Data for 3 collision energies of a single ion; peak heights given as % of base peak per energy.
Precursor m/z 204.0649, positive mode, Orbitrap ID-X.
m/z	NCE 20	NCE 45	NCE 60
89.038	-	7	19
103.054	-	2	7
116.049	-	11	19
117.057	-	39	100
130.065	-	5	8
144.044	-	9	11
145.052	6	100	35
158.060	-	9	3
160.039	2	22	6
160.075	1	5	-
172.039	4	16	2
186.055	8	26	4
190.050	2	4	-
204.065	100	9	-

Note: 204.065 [C11H10NO3+] is the top peak at low CE, replaced by 117.057 [C8H7N+] once the energy is high.
adduct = [M+H]+
fragments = 186.055 C11H8NO2+; 172.039 C10H6NO2+; 160.039 C9H6NO2+; 145.052 C9H7NO+; 144.044 C9H6NO+; 117.057 C8H7N+; 116.049 C8H6N+
formula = C11H9NO3
name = 2-methyl-1-oxo-1,2-dihydroisoquinoline-4-carboxylic acid
smiles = Cn1cc(C(=O)O)c2ccccc2c1=O
